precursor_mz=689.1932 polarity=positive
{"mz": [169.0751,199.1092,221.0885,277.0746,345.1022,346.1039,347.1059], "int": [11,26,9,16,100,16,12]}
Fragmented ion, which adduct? [2M+H]+. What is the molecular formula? C16H16N4O3S. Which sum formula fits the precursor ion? C32H33N8O6S2+. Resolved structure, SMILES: O=S(=O)(Cc1ccon1)N1CC(n2ccnc2)Cc2ccccc21. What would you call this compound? 3-(1H-imidazol-1-yl)-1-[(1,2-oxazol-3-yl)methanesulfonyl]-1,2,3,4-tetrahydroquinoline. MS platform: Bruker timsTOF Pro 2. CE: 20/40/60 eV combined. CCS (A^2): 233.2.
